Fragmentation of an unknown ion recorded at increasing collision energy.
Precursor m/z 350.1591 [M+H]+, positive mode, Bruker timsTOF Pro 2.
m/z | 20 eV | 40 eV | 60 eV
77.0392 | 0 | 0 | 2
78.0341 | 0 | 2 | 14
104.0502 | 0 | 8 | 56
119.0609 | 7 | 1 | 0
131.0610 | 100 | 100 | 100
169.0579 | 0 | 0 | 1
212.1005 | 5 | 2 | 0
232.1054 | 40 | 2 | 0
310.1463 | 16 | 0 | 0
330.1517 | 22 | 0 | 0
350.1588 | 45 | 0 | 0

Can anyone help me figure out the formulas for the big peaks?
330.1517 C17H18F2N5+, 310.1463 C17H17FN5+, 232.1054 C10H13F3N3+, 131.0610 C8H7N2+, 104.0502 C7H6N+, 78.0341 C5H4N+
Deduce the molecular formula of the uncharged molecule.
C17H18F3N5
Top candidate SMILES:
FC(F)(F)c1cn2c(n1)CCC(CNCc1cnn3ccccc13)C2
